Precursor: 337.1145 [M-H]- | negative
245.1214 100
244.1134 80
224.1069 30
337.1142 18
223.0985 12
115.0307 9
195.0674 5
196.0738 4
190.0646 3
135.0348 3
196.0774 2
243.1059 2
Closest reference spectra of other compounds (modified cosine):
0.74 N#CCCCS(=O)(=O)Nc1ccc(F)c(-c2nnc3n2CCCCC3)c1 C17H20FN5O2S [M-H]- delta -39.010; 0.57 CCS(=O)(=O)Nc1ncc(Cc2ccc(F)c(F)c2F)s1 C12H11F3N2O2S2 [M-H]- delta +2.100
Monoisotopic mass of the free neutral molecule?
338.1213
Provide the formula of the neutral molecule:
C15H19FN4O2S
Elemental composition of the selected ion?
C15H18FN4O2S-
Any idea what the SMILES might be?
CCS(=O)(=O)Nc1cc(-c2nnc3n2CCCCC3)ccc1F
MS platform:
Bruker timsTOF Pro 2
Collision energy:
40 eV
Collision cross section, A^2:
178.5
